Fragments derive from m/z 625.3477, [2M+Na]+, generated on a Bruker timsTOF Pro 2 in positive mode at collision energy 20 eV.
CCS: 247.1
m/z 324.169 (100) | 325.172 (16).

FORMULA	C17H23N3O2
RDBE	8
